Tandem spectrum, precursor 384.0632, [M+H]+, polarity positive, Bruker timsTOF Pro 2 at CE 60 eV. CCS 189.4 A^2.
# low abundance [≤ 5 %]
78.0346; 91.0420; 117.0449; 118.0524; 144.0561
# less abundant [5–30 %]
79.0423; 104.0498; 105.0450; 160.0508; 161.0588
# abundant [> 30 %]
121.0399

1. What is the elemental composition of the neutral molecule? C16H12F3N3O3S
2. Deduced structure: Cc1ccc(S(=O)(=O)Nc2cc(-c3cccnc3)on2)cc1C(F)(F)F
